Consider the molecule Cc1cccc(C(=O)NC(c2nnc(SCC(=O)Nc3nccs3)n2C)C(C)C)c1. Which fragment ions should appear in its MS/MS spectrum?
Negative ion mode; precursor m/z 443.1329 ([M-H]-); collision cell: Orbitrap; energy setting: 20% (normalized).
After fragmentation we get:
Strong (> 30 %)	443.1327 [C20H23N6O2S2-]
Medium (5–30 %)	99.0015 303.1278 [C15H19N4OS-] 343.1230 [C17H19N4O2S-] 369.1502
